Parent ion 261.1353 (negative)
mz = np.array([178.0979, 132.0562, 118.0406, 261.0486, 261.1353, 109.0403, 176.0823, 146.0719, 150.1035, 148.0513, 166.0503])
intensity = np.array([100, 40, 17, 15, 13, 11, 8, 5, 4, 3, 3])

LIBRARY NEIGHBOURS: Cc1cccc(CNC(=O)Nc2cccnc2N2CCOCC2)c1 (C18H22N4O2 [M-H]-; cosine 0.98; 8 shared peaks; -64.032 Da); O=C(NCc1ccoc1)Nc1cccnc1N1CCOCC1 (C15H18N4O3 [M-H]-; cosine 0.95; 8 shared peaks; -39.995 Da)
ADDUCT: [M-H]-
CANDIDATE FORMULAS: C13H26OS2 (+0.3 ppm), C13H18N4O2 (-1.5 ppm), C8H19ClN8 (+1.7 ppm), C8H18F4N4O (+3.4 ppm); 5 CHNOPSFCl formulas within 5 ppm
FORMULA: C13H18N4O2
PRECURSOR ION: C13H17N4O2-
FRAGMENTS: 178.0979 C9H12N3O-, 176.0823 C9H10N3O-, 150.1035 C8H12N3-, 148.0513 C7H6N3O-, 146.0719 C8H8N3-, 132.0562 C7H6N3-, 118.0406 C6H4N3-
SMILES: O=C(Nc1cccnc1N1CCOCC1)NC1CC1
INSTRUMENT: Orbitrap ID-X
COLLISION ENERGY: NCE 20%
